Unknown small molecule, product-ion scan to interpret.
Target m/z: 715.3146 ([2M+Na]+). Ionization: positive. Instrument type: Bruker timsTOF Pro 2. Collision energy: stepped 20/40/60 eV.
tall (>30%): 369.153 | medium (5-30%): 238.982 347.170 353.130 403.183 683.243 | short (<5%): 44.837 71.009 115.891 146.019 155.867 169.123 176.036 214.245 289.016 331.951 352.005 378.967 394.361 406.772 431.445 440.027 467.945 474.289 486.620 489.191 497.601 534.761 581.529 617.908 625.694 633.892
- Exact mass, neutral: 346.1641
- Calculated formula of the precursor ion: C34H44N8NaO8+
- Identify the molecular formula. C17H22N4O4
- Rings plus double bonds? 9
- Inferred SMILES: Cc1cc(CCC(=O)N2CC(C)OC(c3nc(C4CC4)no3)C2)no1
